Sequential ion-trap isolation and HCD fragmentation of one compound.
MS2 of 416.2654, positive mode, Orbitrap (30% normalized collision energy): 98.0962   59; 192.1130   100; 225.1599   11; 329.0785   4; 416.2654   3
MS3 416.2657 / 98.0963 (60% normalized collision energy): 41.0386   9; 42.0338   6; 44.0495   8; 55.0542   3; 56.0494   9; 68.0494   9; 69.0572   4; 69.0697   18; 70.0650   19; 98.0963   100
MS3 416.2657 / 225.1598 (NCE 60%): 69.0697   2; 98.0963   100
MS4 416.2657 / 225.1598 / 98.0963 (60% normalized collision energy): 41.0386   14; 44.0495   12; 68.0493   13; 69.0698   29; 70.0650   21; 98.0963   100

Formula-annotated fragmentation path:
C22H34N5O3+, minus C16H22N4O3 gives C6H12N+
C22H34N5O3+, minus C10H13N3O gives C12H21N2O2+, minus C6H9NO2 gives C6H12N+
Adduct	[M+H]+
Formula	C22H33N5O3
Smiles	C1CN(C(=O)NC2CCOCC2)CCC1COc1ccc2nc(C(C)(C)C)cn2n1
